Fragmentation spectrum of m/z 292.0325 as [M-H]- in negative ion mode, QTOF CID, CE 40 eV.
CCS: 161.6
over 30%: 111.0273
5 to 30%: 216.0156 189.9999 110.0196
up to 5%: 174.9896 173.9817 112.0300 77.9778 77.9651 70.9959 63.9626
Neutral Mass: 293.0392
Precursor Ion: C10H14NO5S2-
Fragments: 216.0156 C8H10NO2S2-; 189.9999 C6H8NO2S2-; 174.9896 C6H7O2S2-; 111.0273 C6H7S-; 110.0196 C6H6S-
Formula: C10H15NO5S2
Rdbe: 4
Groups: carboxylic acid, methoxy, sulfonamide, thiophene
Smiles: COCC(NS(=O)(=O)c1sc(C)cc1C)C(=O)O
